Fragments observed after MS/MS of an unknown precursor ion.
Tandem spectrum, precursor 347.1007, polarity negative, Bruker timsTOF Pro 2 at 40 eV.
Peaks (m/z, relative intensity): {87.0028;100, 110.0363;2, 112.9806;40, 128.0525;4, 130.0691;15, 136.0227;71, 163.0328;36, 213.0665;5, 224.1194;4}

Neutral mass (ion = [M-H]-): 347.1007 + 1.0073 = 348.1080 Da.
95 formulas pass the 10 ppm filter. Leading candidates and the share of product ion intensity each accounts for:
C16H20N4OS2 +0.4 ppm, 100%
C15H22ClFN2O2S +1.5 ppm, 98%
C9H17F4N6O2P -2.0 ppm, 100%
C13H21FN4O2S2 -2.9 ppm, 100%
C13H18F2N4O3S +3.5 ppm, 98%
Equal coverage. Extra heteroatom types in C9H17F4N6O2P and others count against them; C16H20N4OS2 stands (+0.4 ppm, RDBE 9).
Given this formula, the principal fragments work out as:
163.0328 C8H7N2S-, loss of C8H12N2OS
130.0691 C6H12NS-, loss of C10H7N3OS
128.0525 C6H10NS-, loss of C10H9N3OS
87.0028 C2H3N2S-, loss of C14H16N2OS
Q: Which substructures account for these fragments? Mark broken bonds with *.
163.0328 *c1nnc(-c2ccccc2)s1
130.0691 *NCC1(C)CCCS1
128.0525 *NCC1(C)CCCS1
87.0028 *c1nnc(*)s1
Solution: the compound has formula C16H20N4OS2 and SMILES S1CCCC1(C)CNC(=O)NCc1nnc(-c2ccccc2)s1.
